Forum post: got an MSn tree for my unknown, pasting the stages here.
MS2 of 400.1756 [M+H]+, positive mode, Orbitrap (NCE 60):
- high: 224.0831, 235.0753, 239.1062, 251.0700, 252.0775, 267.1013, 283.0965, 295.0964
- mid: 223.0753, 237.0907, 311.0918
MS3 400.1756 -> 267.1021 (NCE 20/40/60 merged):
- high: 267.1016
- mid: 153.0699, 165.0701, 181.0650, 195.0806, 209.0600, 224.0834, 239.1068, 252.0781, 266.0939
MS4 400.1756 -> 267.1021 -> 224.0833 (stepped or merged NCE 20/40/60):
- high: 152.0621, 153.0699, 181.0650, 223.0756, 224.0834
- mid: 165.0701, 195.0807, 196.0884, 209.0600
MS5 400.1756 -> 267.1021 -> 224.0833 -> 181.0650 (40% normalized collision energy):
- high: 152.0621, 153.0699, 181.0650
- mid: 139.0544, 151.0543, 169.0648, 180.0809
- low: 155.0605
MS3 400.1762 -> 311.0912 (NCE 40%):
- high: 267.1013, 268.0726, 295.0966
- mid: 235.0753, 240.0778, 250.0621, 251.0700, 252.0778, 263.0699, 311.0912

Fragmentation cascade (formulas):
C22H26NO6+ -(C5H11NO3)-> C17H15O3+ -(C2H3O)-> C15H12O2+ -(C2H3O)-> C13H9O+
C22H26NO6+ -(C4H11NO)-> C18H15O5+
formula: C22H25NO6
class: Tropones
smiles: COc1cc2c(c(OC)c1OC)-c1ccc(OC)c(=O)cc1C(NC(C)=O)CC2
name: colchicine
